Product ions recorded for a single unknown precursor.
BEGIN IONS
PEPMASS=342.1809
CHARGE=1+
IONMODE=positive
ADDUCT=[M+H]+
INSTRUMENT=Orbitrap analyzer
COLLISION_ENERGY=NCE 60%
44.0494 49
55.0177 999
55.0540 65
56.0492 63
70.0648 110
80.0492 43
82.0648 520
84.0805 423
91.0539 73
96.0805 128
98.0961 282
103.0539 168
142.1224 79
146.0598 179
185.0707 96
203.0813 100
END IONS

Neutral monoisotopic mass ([M+H]+): 342.1809 - 1.0073 = 341.1736 Da
Filtering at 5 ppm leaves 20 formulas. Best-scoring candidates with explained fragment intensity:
C19H23N3O3 -0.9 ppm, 100%
C14H24ClN7O +1.6 ppm, 97%
C13H24N7O2P +2.1 ppm, 97%
C12H23N9OS -2.9 ppm, 97%
C12H20FN9O2 +3.6 ppm, 97%
Fragment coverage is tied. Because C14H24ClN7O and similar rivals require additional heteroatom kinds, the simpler C19H23N3O3 is chosen (-0.9 ppm; RDBE 10).
Working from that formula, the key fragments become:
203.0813 C11H11N2O2+, loss of C8H13NO
185.0707 C11H9N2O+, loss of C8H15NO2
142.1224 C8H16NO+, loss of C11H8N2O2
98.0961 C6H12N+, loss of C13H12N2O3
96.0805 C6H10N+, loss of C13H14N2O3
84.0805 C5H10N+, loss of C14H14N2O3; tetrahydropyridinium (piperidine type)
82.0648 C5H8N+, loss of C14H16N2O3
70.0648 C4H8N+, loss of C15H16N2O3
55.0177 C3H3O+, loss of C16H21N3O2
Matched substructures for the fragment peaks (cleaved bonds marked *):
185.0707 *Cn1cnc(-c2ccccc2)cc1=O
84.0805 *C1CCCN(*)C1
82.0648 *C1CCCN(*)C1
55.0177 *C(*)OCC
Answer: C19H23N3O3, CCOC1CCCN(C(=O)Cn2cnc(-c3ccccc3)cc2=O)C1
